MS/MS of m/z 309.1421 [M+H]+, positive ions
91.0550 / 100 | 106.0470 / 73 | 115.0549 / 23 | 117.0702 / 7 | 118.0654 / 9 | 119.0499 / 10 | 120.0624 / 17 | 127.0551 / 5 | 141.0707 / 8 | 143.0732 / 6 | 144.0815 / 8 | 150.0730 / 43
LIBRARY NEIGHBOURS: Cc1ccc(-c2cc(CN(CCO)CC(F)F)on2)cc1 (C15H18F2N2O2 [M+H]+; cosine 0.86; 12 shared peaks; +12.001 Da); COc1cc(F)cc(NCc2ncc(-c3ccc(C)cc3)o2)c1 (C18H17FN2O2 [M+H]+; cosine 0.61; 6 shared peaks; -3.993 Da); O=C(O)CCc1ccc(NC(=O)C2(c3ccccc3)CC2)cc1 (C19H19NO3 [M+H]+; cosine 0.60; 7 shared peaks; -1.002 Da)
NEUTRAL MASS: 308.1336
CANDIDATE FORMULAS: C11H16N8O3 (+0.9 ppm), C8H20ClF3N6O (+2.9 ppm), C16H18F2N2O2 (+3.9 ppm); 34 CHNOPSFCl formulas within 10 ppm
FORMULA: C16H18F2N2O2
FRAGMENTS: 150.0730 C6H10F2NO+; 143.0732 C10H9N+; 120.0624 C5H8F2N+; 118.0654 C8H8N+; 115.0549 C6H8FO+; 106.0470 C4H6F2N+; 91.0550 C4H8FO+
SMILES: C1COCC(F)(F)CN1Cc1cc(-c2ccc(C)cc2)no1
INSTRUMENT: Bruker timsTOF Pro 2
COLLISION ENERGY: 60 eV
CCS: 175.5
